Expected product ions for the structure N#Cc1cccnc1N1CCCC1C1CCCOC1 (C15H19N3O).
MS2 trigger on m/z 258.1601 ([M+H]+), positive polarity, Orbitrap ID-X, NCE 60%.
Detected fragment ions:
m=172.087 h=100 [C10H10N3+]
m=132.055 h=74 [C7H6N3+]
m=155.060 h=45 [C10H7N2+]
m=105.044 h=35 [C6H5N2+]
m=145.076 h=18 [C9H9N2+]
m=146.071 h=16 [C8H8N3+]
m=79.054 h=16 [C6H7+]
m=67.054 h=16 [C5H7+]
m=121.039 h=14
m=55.054 h=11 [C4H7+]
m=78.033 h=11 [C5H4N+]
m=93.069 h=10 [C7H9+]
m=157.063 h=10 [C9H7N3+]
m=120.055 h=10 [C6H6N3+]
m=130.040 h=8 [C7H4N3+]
m=71.049 h=7 [C4H7O+]
